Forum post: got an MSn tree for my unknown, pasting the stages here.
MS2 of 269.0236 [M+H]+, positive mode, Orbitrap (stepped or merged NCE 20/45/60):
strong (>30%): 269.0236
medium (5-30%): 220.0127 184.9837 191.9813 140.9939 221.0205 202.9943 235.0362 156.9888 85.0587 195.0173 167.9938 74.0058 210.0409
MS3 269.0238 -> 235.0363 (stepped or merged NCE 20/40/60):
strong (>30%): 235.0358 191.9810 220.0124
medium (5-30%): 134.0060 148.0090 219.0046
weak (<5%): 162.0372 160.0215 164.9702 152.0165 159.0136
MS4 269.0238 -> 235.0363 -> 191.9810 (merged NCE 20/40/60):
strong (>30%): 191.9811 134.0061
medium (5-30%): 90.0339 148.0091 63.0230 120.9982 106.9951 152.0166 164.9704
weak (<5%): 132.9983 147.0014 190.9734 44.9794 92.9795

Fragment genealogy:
C11H13N2S3+ -(H2S)-> C11H11N2S2+ -(C3H7)-> C8H4N2S2+
{"formula": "C11H12N2S3", "smiles": "CSc1nc2sc3c(c2c(=S)[nH]1)CCCC3"}
